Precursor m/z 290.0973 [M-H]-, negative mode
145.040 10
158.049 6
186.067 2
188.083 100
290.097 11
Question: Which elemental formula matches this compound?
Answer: C14H17N3O2S
Question: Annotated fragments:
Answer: 188.083 C10H10N3O-; 158.049 C9H6N2O-; 145.040 C8H5N2O-
Question: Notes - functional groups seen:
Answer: amide; thioether; benzene ring; pyrimidine
Question: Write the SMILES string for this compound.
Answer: CSC(C)C(=O)N(C)Cc1nc2ccccc2c(=O)[nH]1
Question: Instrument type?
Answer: Bruker timsTOF Pro 2
Question: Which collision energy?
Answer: 20/40/60 eV combined
Question: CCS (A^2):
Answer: 168.7
